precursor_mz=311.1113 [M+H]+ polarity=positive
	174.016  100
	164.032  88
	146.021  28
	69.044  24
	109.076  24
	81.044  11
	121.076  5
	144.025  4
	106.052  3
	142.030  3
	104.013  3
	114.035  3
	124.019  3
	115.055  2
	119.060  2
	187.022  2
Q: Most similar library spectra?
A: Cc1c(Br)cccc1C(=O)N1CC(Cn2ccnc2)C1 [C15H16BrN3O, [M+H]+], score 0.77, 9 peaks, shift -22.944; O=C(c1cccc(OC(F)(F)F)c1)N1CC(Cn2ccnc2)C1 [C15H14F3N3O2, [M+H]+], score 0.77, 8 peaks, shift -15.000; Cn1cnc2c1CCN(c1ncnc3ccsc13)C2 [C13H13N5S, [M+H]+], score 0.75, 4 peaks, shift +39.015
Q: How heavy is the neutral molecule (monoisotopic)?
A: 310.1041
Q: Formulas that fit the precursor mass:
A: C14H13F3N4O (-0.4 ppm), C16H19FO3S (+0.4 ppm), C15H18O7 (-4.0 ppm), C7H10F4N10 (+4.6 ppm); 25 CHNOPSFCl formulas within 5 ppm
Q: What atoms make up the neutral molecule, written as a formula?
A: C14H13F3N4O
Q: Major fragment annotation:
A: 174.016 C7H3F3NO+; 146.021 C6H3F3N+; 121.076 C7H9N2+; 109.076 C6H9N2+; 106.052 C6H6N2+; 104.013 C6H2NO+; 81.044 C4H5N2+; 69.044 C3H5N2+
Q: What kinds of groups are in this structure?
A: amide; pyridine; imidazole; trifluoromethyl
Q: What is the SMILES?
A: c1nc(C(F)(F)F)ccc1C(=O)N1CC(Cn2ccnc2)C1
Q: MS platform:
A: Orbitrap ID-X
Q: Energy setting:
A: NCE 60%
